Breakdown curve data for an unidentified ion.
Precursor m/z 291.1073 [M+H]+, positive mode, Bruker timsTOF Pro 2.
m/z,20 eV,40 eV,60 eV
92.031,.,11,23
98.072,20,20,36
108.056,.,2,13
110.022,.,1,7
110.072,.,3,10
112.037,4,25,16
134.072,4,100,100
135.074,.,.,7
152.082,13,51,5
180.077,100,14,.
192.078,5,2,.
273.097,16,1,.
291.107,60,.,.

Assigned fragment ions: 273.097 C11H12F3N4O+; 180.077 C8H10N3O2+; 112.037 C3H5F3N+; 108.056 C5H6N3+; 98.072 C4H8N3+; 92.031 C3H4F2N+
Candidate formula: C11H13F3N4O2
What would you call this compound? N-(3-methyl-1H-pyrazol-5-yl)-5-oxo-1-(2,2,2-trifluoroethyl)pyrrolidine-3-carboxamide
Resolved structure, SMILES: Cc1cc(NC(=O)C2CC(=O)N(CC(F)(F)F)C2)[nH]n1
